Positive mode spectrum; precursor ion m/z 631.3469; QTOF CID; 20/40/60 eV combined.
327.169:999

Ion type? [2M+Na]+. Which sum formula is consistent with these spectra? C17H24N2O3. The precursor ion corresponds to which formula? C34H48N4NaO6+.
